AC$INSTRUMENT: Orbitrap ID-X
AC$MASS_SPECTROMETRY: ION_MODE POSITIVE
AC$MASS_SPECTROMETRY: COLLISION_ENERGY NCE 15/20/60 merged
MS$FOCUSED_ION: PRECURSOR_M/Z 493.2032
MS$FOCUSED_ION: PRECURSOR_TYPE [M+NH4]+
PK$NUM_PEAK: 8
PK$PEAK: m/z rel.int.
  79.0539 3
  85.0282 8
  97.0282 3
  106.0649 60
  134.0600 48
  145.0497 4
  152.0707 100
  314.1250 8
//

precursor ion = C20H33N2O12+
formula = C20H29NO12
rdbe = 7
groups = amide; alcohol; glycoside; benzene ring
smiles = NC(=O)C(OC1OC(COC2OC(CO)C(O)C(O)C2O)C(O)C(O)C1O)c1ccccc1
